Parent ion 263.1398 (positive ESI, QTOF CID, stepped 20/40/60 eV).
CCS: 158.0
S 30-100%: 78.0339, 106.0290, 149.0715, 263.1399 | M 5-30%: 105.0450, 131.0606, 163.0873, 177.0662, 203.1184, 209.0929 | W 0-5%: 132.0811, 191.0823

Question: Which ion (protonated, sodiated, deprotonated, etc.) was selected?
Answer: [M+H]+
Question: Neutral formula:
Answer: C14H18N2O3
Question: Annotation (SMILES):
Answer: COC(=O)C(C)N(C(=O)c1ccccn1)C1CCC1
